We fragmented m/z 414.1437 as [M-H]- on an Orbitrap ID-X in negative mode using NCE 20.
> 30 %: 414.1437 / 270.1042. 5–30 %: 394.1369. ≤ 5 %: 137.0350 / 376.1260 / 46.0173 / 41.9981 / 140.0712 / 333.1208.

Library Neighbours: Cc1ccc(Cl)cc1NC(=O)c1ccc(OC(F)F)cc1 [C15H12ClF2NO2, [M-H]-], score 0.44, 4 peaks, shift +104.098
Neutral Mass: 415.1508
Formula: C22H20F3N3O2
Fragments: 394.1369 C22H18F2N3O2-; 376.1260 C22H16F2N3O-; 137.0350 C6H5N2O2-
Diagnostic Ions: 41.9981 = cyanate
Groups: amide; lactam; benzene ring; indole; aryl fluoride
Smiles: O=C(Cc1c[nH]c2ccc(F)cc12)NC1CCCN(Cc2ccc(F)cc2F)C1=O
